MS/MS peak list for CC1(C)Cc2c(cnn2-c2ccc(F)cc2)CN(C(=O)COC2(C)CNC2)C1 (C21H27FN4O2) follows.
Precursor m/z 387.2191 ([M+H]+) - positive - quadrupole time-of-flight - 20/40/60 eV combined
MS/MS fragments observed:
70.065 → 50 C4H8N+
162.072 → 82
174.059 → 49 C10H7FN2+
189.083 → 282 C11H10FN2+
201.083 → 45 C12H10FN2+
229.114 → 188 C14H14FN2+
243.129 → 55 C15H16FN2+
258.140 → 194 C15H17FN3+
272.156 → 153 C16H19FN3+
300.150 → 53 C17H19FN3O+
318.161 → 257 C17H21FN3O2+
387.219 → 1000 C21H28FN4O2+
CCS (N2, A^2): 192.8
